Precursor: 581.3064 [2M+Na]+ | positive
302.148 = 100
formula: C14H21N3O3
fragments: 302.148 C14H21N3NaO3+
instrument: Bruker timsTOF Pro 2
collision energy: 20/40/60 eV combined
ccs: 233.1
